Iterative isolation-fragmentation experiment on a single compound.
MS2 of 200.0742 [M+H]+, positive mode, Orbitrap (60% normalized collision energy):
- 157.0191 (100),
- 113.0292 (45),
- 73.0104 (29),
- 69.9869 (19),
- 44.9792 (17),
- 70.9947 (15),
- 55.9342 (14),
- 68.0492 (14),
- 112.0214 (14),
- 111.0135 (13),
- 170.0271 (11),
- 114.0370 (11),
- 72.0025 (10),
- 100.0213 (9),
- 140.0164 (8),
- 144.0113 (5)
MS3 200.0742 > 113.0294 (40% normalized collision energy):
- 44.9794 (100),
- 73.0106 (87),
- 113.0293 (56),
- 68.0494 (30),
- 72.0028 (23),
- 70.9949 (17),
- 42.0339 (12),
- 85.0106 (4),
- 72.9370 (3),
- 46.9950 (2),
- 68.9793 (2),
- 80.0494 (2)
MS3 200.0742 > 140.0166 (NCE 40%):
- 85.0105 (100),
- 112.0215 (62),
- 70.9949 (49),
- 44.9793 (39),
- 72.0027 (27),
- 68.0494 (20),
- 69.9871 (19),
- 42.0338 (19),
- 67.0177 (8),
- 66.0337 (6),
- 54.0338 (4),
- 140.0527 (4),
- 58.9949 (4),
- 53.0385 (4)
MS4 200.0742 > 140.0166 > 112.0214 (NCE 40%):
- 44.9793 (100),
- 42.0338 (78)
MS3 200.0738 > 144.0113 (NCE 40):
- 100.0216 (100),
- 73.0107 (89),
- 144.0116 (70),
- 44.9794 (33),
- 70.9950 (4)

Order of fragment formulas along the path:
C9H14NO2S+ -(C4H7O2)-> C5H7NS+
C9H14NO2S+ -(C3H8O)-> C6H6NOS+ -(CO)-> C5H6NS+
C9H14NO2S+ -(C4H8)-> C5H6NO2S+
{"formula": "C9H13NO2S", "smiles": "Cc1nc(CC(C)C)sc1C(=O)O", "name": "4-methyl-2-(2-methylpropyl)-1,3-thiazole-5-carboxylic acid"}
